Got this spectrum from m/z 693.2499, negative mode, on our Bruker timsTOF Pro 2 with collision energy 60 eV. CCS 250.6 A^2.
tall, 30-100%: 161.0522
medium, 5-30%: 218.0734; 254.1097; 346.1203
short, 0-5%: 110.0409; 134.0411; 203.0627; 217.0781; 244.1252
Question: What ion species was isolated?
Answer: [2M-H]-
Question: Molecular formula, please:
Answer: C17H18FN3O4
Question: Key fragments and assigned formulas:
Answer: 254.1097 C15H13FN3-, 218.0734 C11H9FN3O-, 161.0522 C9H6FN2-
Question: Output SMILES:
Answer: O=C(O)CN(C(=O)c1ccn(-c2ccc(F)cc2)n1)C1CCOCC1
